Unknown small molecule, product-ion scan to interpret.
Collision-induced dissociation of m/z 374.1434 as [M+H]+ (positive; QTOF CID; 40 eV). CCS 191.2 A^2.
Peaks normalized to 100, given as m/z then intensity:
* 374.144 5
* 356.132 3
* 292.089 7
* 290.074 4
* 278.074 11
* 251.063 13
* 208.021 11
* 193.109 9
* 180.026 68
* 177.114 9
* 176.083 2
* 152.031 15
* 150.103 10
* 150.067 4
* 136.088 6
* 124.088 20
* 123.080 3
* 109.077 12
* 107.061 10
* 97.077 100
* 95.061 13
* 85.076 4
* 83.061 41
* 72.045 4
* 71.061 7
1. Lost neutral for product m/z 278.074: C5H8N2
2. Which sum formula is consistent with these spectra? C18H17F2N5O2
3. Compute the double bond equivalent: 12
4. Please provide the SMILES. Cn1ccnc1C1CNCCN1C(=O)c1cc(-c2cc(F)ccc2F)no1
